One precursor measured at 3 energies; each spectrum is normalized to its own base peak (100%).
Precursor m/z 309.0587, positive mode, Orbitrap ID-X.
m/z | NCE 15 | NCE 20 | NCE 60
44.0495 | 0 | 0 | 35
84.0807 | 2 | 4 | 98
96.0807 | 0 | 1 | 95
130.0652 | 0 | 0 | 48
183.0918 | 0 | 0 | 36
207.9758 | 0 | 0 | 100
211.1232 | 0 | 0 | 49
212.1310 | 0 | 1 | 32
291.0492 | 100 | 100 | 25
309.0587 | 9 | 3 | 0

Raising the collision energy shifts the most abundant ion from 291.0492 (C14H16BrN2+) to 207.9758 (C9H7BrN+).
{"adduct": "[M+H]+", "fragments": "291.0492 C14H16BrN2+, 212.1310 C14H16N2+, 211.1232 C14H15N2+, 207.9758 C9H7BrN+, 183.0918 C12H11N2+, 130.0652 C9H8N+, 96.0807 C6H10N+, 84.0807 C5H10N+", "formula": "C14H17BrN2O", "smiles": "CN1CCCC1C(O)c1c[nH]c2ccc(Br)cc12"}
